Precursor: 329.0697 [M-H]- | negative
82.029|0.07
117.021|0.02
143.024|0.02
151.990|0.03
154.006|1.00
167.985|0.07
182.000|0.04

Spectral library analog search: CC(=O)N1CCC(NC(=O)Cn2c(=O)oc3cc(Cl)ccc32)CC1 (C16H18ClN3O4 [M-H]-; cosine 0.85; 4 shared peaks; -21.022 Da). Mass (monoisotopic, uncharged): 330.0771. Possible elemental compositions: C15H17ClF2N2S (+0.2 ppm), C17H15ClN2O3 (-0.4 ppm), C11H16F2O9 (+2.2 ppm), C11H16ClN6O2P (+2.7 ppm), C11H19FO8S (-4.5 ppm); 39 CHNOPSFCl formulas within 5 ppm. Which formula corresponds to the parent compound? C17H15ClN2O3. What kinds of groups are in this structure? amide, benzene ring, aryl chloride. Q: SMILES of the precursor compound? c1ccccc1C(C)NC(=O)Cn1c(=O)oc2ccc(Cl)cc21. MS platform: Orbitrap ID-X. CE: NCE 60%.
